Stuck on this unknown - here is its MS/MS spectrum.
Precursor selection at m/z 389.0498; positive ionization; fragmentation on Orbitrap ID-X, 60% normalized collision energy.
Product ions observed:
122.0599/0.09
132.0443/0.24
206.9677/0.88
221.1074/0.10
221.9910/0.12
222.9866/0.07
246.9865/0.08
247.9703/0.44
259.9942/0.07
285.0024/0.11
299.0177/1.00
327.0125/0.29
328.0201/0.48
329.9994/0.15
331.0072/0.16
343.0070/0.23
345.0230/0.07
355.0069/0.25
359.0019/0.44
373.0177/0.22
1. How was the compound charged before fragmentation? [M+H]+
2. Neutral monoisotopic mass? 388.0423
3. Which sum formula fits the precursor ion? C18H18BrN2O3+
4. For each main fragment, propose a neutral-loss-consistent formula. 359.0019 C16H12BrN2O3+, 328.0201 C16H13BrN2O+, 327.0125 C16H12BrN2O+, 299.0177 C15H12BrN2+, 206.9677 C9H6BrN+
5. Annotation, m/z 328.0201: C16H13BrN2O+
6. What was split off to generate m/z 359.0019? C2H6
7. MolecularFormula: C18H17BrN2O3
8. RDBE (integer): 11
9. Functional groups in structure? methoxy; aniline nitrogen; benzene ring; pyridine; aryl bromide
10. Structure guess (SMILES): COc1cc(Nc2ccnc3ccc(Br)cc23)cc(OC)c1OC
11. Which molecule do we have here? SGC-GAK-1
